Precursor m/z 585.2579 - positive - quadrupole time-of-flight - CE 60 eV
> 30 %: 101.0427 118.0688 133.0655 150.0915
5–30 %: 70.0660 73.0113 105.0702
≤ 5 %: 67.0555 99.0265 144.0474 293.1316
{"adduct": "[2M+H]+", "formula": "C15H20N2O2S", "precursor_ion": "C30H41N4O4S2+", "fragments": "133.0655 C9H9O+, 118.0688 C5H12NS+, 101.0427 C5H9S+", "smiles": "CSC1(CNC(=O)NC2COc3ccccc3C2)CC1", "name": "1-(3,4-dihydro-2H-1-benzopyran-3-yl)-3-{[1-(methylsulfanyl)cyclopropyl]methyl}urea"}
